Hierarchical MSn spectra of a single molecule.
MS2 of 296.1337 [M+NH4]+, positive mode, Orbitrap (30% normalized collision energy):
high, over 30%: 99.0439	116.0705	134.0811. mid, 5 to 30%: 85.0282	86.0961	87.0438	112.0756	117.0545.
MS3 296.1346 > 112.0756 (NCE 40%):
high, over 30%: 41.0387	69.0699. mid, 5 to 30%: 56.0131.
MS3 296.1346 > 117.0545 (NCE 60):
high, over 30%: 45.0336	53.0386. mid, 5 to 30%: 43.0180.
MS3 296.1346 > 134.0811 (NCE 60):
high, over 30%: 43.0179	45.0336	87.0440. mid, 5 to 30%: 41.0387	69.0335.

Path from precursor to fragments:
C11H22NO8+ -(C6H13NO5)-> C5H9O3+
Formula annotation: C11H18O8
Class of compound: Lipids and lipid-like molecules / Saccharolipids
SMILES: C=C(CCOC1OC(CO)C(O)C(O)C1O)C(=O)O
Name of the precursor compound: Securiterpenoside
